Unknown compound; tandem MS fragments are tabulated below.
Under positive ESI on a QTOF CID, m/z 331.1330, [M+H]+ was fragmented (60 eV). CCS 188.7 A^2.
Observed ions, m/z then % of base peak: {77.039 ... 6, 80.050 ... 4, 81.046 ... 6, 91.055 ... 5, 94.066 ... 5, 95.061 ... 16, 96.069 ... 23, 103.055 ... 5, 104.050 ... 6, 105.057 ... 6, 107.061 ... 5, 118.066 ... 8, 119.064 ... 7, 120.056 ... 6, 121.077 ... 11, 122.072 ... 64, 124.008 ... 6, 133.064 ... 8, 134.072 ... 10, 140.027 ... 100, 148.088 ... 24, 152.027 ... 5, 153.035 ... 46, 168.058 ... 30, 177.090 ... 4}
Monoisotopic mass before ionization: 330.1247. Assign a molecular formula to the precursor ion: C17H20ClN4O+. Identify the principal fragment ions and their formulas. 168.058 C9H11ClN+; 148.088 C8H10N3+; 140.027 C7H7ClN+; 96.069 C5H8N2+; 95.061 C5H7N2+. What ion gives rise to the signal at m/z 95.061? C5H7N2+. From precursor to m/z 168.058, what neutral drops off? C8H9N3O. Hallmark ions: 77.039 = phenyl. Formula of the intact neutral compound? C17H19ClN4O. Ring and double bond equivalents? 10. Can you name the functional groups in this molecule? aniline nitrogen; benzene ring; pyrazole; aryl chloride. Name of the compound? 3-chloro-N-{[3-(1,5-dimethyl-1H-pyrazol-4-yl)-1,2-oxazol-5-yl]methyl}-4-ethylaniline. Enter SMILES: CCc1ccc(NCc2cc(-c3cnn(C)c3C)no2)cc1Cl.
